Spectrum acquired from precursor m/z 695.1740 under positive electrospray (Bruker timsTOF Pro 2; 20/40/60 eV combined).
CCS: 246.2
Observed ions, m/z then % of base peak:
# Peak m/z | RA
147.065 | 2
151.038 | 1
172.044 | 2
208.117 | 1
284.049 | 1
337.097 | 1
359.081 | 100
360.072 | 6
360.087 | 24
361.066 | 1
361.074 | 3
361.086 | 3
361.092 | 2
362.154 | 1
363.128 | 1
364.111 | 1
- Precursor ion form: [2M+Na]+
- what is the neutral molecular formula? C19H16N2O2S
- Substructures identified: amide, thioether, benzene ring, pyridine
- What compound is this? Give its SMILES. O=C(NC1CCSc2ccccc21)c1cc2ccccc2c(=O)[nH]1
